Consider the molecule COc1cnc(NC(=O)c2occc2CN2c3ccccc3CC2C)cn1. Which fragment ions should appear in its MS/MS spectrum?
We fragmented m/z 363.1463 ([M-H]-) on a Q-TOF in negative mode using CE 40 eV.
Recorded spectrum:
major [30-100%]: 109.028 [C6H5O2-] / 116.050 [C8H6N-] / 132.082 [C9H10N-] / 136.015 [C5H2N3O2-] / 144.082 [C10H10N-] / 196.078 [C13H10NO-] / 215.034 / 333.099 [C18H13N4O3-]
moderate [5-30%]: 130.067 [C9H8N-] / 142.066 [C10H8N-] / 202.062 [C10H8N3O2-] / 230.057 [C11H8N3O3-]
CCS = 192.2
